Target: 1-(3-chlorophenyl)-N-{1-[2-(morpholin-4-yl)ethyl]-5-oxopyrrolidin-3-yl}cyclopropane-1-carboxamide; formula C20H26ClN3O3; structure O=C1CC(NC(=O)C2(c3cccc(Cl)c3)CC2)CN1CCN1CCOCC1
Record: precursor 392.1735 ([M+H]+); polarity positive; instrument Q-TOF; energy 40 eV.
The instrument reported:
w [up to 5%] at m/z 392.175 114.092 305.107.
m [5 to 30%] at m/z 197.129 82.066.
s [over 30%] at m/z 110.061.
CCS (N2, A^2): 193.9
